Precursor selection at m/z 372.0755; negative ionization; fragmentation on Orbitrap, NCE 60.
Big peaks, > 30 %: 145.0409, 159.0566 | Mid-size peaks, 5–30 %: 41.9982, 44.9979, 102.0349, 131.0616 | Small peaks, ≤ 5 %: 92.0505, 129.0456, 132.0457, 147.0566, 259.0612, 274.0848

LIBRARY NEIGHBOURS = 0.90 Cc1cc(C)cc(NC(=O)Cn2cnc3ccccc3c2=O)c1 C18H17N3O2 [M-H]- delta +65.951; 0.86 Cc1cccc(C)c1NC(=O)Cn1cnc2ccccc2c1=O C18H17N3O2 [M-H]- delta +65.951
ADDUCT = [M+HCOO]-
FORMULA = C17H14ClN3O2
PRECURSOR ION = C18H15ClN3O4-
FRAGMENTS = 159.0566 C9H7N2O-; 145.0409 C8H5N2O-; 131.0616 C8H7N2-; 102.0349 C7H4N-; 41.9982 CNO-
DIAGNOSTIC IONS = 41.9982 = cyanate
SMILES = O=C(Cn1cnc2ccccc2c1=O)NCc1ccc(Cl)cc1
